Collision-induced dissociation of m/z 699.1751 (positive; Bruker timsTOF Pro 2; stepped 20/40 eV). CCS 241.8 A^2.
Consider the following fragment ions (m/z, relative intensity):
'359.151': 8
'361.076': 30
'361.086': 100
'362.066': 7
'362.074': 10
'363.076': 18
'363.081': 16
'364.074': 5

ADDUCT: [2M+Na]+
FORMULA: C15H16ClFN4O2
